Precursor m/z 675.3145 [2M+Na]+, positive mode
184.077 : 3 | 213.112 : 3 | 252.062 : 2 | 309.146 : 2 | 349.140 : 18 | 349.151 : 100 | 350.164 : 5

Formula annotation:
C19H22N2O3
What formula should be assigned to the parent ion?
C38H44N4NaO6+
SMILES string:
Cc1cccc(Oc2ccc(C(=O)N3CCCCC3CO)nc2)c1
Which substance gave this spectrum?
{1-[5-(3-methylphenoxy)pyridine-2-carbonyl]piperidin-2-yl}methanol
Instrument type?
Bruker timsTOF Pro 2
Which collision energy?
stepped 20/40/60 eV
